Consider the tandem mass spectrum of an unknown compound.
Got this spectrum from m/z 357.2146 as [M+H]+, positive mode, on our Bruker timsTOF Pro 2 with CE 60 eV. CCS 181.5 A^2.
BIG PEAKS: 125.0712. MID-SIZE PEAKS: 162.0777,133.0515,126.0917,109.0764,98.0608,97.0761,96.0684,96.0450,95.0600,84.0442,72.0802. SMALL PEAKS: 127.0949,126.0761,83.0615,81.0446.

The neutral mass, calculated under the [M+H]+ assumption, is 357.2146 - 1.0073 = 356.2073 Da.
Accurate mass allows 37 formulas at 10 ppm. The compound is C17H24N8O (0.0 ppm, 10 rings plus double bonds).
Subformula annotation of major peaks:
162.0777 C7H8N5+, loss of C10H17N3O
133.0515 C6H5N4+, loss of C11H20N4O
126.0917 C7H12NO+, loss of C10H13N7
125.0712 C6H9N2O+, loss of C11H16N6
98.0608 C5H8NO+, loss of C12H17N7
97.0761 C5H9N2+, loss of C12H16N6O
96.0684 C5H8N2+, loss of C12H17N6O
95.0600 C5H7N2+, loss of C12H18N6O
84.0442 C4H6NO+, loss of C13H19N7
Give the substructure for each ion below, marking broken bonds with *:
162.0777 *CNc1ncnc2c1cnn2C
133.0515 *c1ncnc2c1cnn2C
126.0917 *CC1OCCN(CC)C1*
97.0761 *C(*)c1cncn1C
The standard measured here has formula C17H24N8O and structure C1(CNc2ncnc3c2cnn3C)OCCN(CC)C1c1cncn1C.
